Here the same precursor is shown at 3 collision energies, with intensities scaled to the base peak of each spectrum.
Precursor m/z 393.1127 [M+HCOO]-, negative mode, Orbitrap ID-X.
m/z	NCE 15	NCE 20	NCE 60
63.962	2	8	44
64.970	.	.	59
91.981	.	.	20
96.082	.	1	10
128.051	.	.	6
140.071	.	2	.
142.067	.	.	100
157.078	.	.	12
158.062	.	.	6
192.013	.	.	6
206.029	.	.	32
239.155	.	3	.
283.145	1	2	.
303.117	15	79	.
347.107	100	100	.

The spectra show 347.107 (C17H19N2O4S-) as the strongest signal at low energy, with 142.067 (C10H8N-) taking its place at high energy.
Q: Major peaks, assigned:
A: 347.107 C17H19N2O4S-, 303.117 C16H19N2O2S-, 206.029 C10H8NO2S-, 142.067 C10H8N-, 91.981 CH2NO2S-, 64.970 HO2S-, 63.962 O2S-
Q: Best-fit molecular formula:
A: C17H20N2O4S
Q: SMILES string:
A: CCC1C(C(=O)O)CCN1S(=O)(=O)c1c(C)ccc2cccnc12
Q: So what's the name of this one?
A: 2-ethyl-1-[(7-methylquinolin-8-yl)sulfonyl]pyrrolidine-3-carboxylic acid
